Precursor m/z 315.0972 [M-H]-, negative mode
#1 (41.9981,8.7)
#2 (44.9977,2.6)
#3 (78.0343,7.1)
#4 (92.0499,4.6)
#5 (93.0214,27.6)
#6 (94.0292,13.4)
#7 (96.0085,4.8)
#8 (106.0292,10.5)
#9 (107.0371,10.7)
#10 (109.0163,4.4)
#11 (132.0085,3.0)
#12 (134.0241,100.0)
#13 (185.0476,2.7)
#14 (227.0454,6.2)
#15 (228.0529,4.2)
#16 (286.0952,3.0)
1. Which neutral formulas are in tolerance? C12H17F5N2S (+3.8 ppm), C13H26Cl2O2S (+4.5 ppm), C16H16N2O5 (-4.6 ppm), C10H14F2N8S (+4.6 ppm); 28 CHNOPSFCl formulas within 5 ppm
2. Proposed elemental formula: C16H16N2O5
3. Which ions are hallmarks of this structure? 41.9981 = cyanate
4. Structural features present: amide; methoxy; benzene ring; pyridine
5. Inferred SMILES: COCCOc1cc(C(=O)Nc2ccc3c(c2)OCO3)ccn1
6. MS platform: Orbitrap ID-X
7. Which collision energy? NCE 60
